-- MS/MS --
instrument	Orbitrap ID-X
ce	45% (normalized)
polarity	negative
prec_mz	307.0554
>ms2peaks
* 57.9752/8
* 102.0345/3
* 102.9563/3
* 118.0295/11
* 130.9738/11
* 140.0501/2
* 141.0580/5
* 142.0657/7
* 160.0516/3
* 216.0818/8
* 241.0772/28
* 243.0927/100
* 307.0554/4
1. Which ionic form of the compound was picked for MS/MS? [M-H]-
2. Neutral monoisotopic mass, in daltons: 308.0619
3. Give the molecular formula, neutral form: C17H12N2O2S
4. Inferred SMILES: N#Cc1ccc(S(=O)(=O)Nc2cccc3ccccc23)cc1
5. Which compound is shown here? 4-cyano-N-(1-naphthyl)benzenesulfonamide
